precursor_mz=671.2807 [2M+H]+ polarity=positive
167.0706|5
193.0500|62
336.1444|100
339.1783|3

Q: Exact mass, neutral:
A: 335.1369
Q: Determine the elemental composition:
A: C17H21NO6
Q: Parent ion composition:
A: C34H43N2O12+
Q: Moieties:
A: carboxylic acid, amide, methoxy, benzene ring
Q: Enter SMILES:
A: COc1cc(C(=O)NC2CCC(C(=O)O)CC2)cc2c1OCCO2
Q: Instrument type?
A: Bruker timsTOF Pro 2
Q: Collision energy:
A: stepped 20/40/60 eV
Q: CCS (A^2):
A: 253.1
